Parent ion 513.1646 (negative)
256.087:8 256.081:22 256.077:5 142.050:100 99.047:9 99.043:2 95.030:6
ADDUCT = [2M-H]-
NEUTRAL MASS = 257.0863
FORMULA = C12H13F2NO3
PRECURSOR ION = C24H25F4N2O6-
SMILES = CC(C)C(NC(=O)c1c(F)cccc1F)C(=O)O
INSTRUMENT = Bruker timsTOF Pro 2
COLLISION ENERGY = 40 eV
CCS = 210.6
